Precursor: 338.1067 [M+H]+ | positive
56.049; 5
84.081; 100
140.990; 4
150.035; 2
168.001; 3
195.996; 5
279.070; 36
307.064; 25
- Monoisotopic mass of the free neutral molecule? 337.0993
- Formula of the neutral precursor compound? C16H17ClFN3O2
- Which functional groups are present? amide, benzene ring, indole, piperidine, aryl fluoride, aryl chloride
- Please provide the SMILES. CNC(=O)C1CCCCN1C(=O)c1[nH]c2ccc(F)cc2c1Cl
- Which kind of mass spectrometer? Orbitrap ID-X, MSn scans merged into one pseudo-MS2
- Which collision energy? merged NCE 15/20/40/60
